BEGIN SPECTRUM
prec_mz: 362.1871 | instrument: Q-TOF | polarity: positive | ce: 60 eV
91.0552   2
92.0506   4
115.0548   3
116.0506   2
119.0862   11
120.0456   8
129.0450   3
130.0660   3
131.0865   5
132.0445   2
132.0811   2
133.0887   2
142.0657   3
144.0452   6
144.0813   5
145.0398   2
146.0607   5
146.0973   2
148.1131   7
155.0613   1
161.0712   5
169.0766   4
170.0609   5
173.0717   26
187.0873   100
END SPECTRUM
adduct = [M+H]+
formula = C22H23N3O2
smiles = Cc1cccc2c1CCN(C(=O)CCCc1nc3ccccc3c(=O)[nH]1)C2
name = 2-[4-(5-methyl-1,2,3,4-tetrahydroisoquinolin-2-yl)-4-oxobutyl]-3,4-dihydroquinazolin-4-one
